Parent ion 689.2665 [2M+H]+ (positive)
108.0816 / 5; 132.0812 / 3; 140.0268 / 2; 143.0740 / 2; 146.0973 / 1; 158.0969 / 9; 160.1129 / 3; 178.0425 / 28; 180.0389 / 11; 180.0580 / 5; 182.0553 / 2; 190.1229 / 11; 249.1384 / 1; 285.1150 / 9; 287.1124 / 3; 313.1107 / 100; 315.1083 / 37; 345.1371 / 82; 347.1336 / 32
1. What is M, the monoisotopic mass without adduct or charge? 344.1292
2. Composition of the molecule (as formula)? C19H21ClN2O2
3. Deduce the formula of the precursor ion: C38H43Cl2N4O4+
4. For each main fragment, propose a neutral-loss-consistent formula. 345.1371 C19H22ClN2O2+; 313.1107 C18H18ClN2O+; 285.1150 C17H18ClN2+; 190.1229 C12H16NO+; 180.0580 C10H11ClN+; 178.0425 C10H9ClN+; 158.0969 C11H12N+; 108.0816 C7H10N+
5. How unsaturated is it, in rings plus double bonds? 10
6. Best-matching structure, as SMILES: COCc1cccc(NC2CCCN(c3ccccc3Cl)C2=O)c1
7. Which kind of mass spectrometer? Bruker timsTOF Pro 2
8. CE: stepped 20/40/60 eV
9. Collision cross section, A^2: 246.6
